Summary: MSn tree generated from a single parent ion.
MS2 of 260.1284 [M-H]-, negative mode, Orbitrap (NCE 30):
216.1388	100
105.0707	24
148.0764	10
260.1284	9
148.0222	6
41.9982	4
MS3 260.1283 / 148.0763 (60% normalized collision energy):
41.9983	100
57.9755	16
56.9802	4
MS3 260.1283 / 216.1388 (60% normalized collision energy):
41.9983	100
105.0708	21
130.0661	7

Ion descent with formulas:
C15H18NO3-, minus C6H8O2 gives C9H10NO-
C15H18NO3-, minus CO2 gives C14H18NO-
Q: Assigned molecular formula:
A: C15H19NO3
Q: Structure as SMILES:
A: Cc1cccc(C)c1C(=O)N1CCCC(C(=O)O)C1
